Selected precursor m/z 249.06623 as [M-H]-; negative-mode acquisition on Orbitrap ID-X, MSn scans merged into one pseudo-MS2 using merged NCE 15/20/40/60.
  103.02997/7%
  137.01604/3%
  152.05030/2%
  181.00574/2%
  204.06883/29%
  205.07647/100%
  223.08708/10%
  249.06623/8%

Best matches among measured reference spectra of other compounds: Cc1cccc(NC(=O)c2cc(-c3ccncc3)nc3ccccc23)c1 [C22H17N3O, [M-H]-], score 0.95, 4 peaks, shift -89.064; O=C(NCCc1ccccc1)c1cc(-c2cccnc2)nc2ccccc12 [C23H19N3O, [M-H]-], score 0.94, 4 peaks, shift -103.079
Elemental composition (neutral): C15H10N2O2
Precursor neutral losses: CO2 (carbon dioxide) to 205.07647
Compound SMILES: O=C(O)c1cc(-c2cccnc2)nc2ccccc12
